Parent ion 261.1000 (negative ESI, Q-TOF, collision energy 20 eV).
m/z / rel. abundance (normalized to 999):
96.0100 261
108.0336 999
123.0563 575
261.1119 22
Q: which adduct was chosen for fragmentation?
[M-H]-
Monoisotopic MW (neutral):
262.1066
Neutral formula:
C12H14N4O3
What's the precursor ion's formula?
C12H13N4O3-
MS2 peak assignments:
123.0563 C6H7N2O-, 108.0336 C5H4N2O-
Resolved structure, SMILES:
O=C(NCc1cc(C)no1)Nc1ccc(OC)nc1
